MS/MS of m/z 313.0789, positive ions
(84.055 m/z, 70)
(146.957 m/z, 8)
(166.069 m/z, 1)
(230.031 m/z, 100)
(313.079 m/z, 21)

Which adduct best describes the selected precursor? [M+H]+
Neutral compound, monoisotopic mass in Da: 312.0715
Deduce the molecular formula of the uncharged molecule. C12H16N4O2S2
Q: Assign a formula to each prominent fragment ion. 230.031 C9H12NO2S2+, 146.957 C4H3O2S2+, 84.055 C3H6N3+
Which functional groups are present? sulfonamide; piperidine; thiophene
Candidate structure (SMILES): Cn1cnnc1C1CCCCN1S(=O)(=O)c1cccs1
What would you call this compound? 2-(4-METHYL-4H-1,2,4-TRIAZOL-3-YL)-1-(THIOPHENE-2-SULFONYL)PIPERIDINE
Which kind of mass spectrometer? Orbitrap ID-X
Energy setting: NCE 30%
